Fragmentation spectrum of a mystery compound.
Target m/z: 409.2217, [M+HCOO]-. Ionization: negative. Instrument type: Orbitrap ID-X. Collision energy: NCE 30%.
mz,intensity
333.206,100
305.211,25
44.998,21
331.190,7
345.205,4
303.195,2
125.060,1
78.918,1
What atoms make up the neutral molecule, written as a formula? C21H32O5
What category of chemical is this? Steroids and steroid derivatives / Hydroxysteroids
Best-matching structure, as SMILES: CC12CCC(O)CC1CCC1C2C(=O)CC2(C)C1CCC2(O)C(=O)CO
Which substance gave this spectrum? Tetrahydrocortisone
